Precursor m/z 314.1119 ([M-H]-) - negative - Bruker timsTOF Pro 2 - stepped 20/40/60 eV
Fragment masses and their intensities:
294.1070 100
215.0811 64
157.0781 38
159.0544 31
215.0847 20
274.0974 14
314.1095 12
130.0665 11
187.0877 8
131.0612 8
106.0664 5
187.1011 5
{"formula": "C14H16F3N3O2", "smiles": "Cc1cccc(NC2CCN(CC(F)(F)F)C2=O)c1C(N)=O", "name": "2-methyl-6-{[2-oxo-1-(2,2,2-trifluoroethyl)pyrrolidin-3-yl]amino}benzamide"}
